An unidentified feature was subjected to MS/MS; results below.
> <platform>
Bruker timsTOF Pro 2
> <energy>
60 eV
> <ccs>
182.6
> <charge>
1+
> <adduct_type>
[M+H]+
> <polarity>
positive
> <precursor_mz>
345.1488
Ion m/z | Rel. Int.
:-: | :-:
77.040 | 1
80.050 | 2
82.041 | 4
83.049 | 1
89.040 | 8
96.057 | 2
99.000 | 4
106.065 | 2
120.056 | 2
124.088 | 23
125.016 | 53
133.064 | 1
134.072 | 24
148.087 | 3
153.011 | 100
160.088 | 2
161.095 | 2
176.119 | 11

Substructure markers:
125.016 = chlorobenzyl
Which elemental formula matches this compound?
C18H21ClN4O
What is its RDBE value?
10
Annotated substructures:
amide; benzene ring; aryl chloride
SMILES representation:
O=C(NC1(c2nnc3n2CCCC3)CCC1)c1ccc(C)cc1Cl
